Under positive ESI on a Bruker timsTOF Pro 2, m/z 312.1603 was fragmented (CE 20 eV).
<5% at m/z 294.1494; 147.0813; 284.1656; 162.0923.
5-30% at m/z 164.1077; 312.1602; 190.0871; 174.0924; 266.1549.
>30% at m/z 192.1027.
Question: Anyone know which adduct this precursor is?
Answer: [M+H]+
Question: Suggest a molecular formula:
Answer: C19H21NO3
Question: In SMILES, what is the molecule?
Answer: Cc1ccc2c(c1)CN(C(=O)C(O)Cc1ccccc1)CCO2
